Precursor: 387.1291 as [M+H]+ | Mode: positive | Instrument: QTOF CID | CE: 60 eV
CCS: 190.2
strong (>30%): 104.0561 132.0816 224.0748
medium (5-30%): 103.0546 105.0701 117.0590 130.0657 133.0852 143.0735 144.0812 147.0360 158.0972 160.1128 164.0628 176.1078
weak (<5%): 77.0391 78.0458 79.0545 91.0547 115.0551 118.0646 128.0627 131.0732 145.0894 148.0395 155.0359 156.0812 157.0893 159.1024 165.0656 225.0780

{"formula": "C19H19FN4O2S", "smiles": "CC(Nc1ncnc2c(F)cccc12)c1ccc(N2CCCS2(=O)=O)cc1"}
